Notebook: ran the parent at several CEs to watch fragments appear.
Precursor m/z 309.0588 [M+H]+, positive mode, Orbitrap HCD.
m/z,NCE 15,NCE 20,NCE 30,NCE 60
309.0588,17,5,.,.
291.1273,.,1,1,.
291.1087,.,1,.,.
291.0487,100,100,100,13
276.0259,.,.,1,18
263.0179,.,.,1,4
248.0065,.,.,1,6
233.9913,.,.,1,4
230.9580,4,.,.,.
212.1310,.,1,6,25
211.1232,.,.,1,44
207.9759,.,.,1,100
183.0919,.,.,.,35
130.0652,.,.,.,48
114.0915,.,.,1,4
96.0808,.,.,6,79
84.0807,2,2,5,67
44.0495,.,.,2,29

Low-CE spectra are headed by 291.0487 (C14H16BrN2+); high-CE spectra are headed by 207.9759 (C9H7BrN+).
Formula: C14H17BrN2O
Smiles: CN1CCCC1C(O)c1c[nH]c2ccc(Br)cc12
